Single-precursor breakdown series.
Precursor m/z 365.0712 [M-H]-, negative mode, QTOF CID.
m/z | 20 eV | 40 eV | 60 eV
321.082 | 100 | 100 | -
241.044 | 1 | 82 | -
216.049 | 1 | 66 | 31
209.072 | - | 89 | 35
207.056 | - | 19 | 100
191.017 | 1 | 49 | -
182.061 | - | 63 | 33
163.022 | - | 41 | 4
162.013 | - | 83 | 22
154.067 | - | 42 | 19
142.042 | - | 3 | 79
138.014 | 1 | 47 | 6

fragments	321.082 C17H13N4OS-; 241.044 C13H9N2OS-; 162.013 C7H4N3S-
formula	C18H14N4O3S
smiles	O=C(O)C1Cc2ccccc2CN1C(=O)c1csc(-c2ncccn2)n1
